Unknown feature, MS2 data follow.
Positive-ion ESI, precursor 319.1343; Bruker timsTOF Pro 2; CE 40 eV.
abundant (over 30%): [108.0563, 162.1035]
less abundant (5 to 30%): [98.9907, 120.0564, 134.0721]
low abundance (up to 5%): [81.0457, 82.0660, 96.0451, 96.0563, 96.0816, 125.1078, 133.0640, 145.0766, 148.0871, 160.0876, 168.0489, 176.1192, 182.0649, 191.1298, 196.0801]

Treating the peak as [M+H]+ leaves a neutral of 319.1343 - 1.0073 = 318.1270 Da.
Formula: C14H18N6OS, +2.3 ppm, RDBE 9 (one of 53 candidates at 10 ppm).
Fragment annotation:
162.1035 C9H12N3+, loss of C5H7N3OS
160.0876 C9H10N3+, loss of C5H9N3OS
148.0871 C8H10N3+, loss of C6H9N3OS
134.0721 C7H8N3+, loss of C7H11N3OS
120.0564 C6H6N3+, loss of C8H13N3OS
108.0563 C5H6N3+, loss of C9H13N3OS
Structure: Cc1nnsc1C(=O)N(C)CC1CCCN1c1cccnn1 (C14H18N6OS).
